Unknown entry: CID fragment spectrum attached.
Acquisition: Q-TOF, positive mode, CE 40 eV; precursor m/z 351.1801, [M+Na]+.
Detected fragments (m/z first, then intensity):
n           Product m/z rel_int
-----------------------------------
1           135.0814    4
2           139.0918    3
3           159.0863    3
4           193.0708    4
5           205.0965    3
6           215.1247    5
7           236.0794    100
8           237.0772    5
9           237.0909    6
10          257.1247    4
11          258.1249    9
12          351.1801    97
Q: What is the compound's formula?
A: C18H24N4O2
Q: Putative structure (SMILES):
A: CC(NC(=O)N1CCCC(CO)C1)c1cccc(-n2cccn2)c1
